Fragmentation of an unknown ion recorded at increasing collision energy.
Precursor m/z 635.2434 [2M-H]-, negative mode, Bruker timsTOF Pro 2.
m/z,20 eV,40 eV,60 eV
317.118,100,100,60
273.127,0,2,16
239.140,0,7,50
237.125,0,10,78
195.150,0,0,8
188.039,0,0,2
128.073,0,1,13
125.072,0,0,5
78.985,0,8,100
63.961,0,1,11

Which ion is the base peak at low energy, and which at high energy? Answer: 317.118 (C13H21N2O5S-) and 78.985 (CH3O2S-), respectively.
FORMULA: C13H22N2O5S
SMILES: CS(=O)(=O)N1CCCCC1C(=O)N1CCCC(C(=O)O)C1
